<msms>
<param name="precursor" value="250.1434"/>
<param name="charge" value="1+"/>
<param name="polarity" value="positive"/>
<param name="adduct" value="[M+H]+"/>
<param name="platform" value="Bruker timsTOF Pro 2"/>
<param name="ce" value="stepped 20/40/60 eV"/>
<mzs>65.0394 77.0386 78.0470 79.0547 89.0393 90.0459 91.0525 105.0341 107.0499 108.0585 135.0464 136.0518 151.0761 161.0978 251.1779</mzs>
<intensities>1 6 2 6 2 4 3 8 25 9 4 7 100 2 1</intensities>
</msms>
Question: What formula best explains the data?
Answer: C14H19NO3
Question: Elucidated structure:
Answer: COc1ccc(CNC(=O)C2CCC2)cc1OC
